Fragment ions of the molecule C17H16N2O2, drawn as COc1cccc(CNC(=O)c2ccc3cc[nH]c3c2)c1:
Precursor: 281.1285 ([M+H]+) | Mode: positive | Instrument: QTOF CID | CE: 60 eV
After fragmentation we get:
**strong (>30%)** 77.039 [C6H5+]	78.047 [C6H6+]	91.055 [C7H7+]	121.065 [C8H9O+]
**medium (5-30%)** 65.039 [C5H5+]	89.039 [C7H5+]	106.041 [C7H6O+]	116.050 [C8H6N+]
**weak (<5%)** 118.065 [C8H8N+]	144.045 [C9H6NO+]
